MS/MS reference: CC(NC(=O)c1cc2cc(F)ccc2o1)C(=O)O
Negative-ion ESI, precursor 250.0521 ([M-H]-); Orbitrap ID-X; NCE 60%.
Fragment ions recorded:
tall: m/z 135.025 [C8H4FO-]
medium: m/z 41.998 [CNO-],115.019 [C8H3O-],129.015,137.041 [C8H6FO-]
short: m/z 41.003 [C2HO-],65.003,124.033,136.020
